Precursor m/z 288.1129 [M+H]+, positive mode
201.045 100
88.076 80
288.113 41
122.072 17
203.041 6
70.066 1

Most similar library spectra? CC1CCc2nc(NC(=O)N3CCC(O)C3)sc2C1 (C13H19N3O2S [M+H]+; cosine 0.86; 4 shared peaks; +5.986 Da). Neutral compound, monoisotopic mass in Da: 287.1052. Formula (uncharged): C10H17N5O3S. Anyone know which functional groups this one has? sulfonamide; morpholine. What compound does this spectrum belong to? N-{5H,6H,7H,8H-[1,2,4]triazolo[1,5-a]pyridin-8-yl}morpholine-4-sulfonamide. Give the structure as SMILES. O=S(=O)(NC1CCCn2ncnc21)N1CCOCC1. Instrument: Bruker timsTOF Pro 2. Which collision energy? 20 eV. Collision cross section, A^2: 161.3.
